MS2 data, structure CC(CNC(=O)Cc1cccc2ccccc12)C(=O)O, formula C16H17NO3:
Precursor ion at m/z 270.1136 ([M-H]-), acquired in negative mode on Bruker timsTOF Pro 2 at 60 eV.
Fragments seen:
[
> 73.029 29 "C3H5O2-"
> 102.056 100 "C4H8NO2-"
> 141.070 68 "C11H9-"
> 141.077 9
> 142.078 5 "C11H10-"
]
